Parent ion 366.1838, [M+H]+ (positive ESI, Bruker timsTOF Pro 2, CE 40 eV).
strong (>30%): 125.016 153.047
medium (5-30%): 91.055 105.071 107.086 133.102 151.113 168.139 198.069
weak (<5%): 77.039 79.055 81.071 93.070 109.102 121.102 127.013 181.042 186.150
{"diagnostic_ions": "125.016 = chlorobenzyl, 91.055 = benzyl/tropylium", "formula": "C20H28ClNO3", "rdbe": "7", "groups": "amide, alcohol, benzene ring, aryl chloride", "smiles": "CC(Cc1ccccc1Cl)C(=O)NCC1CCC2(CCOCC2)C1O"}
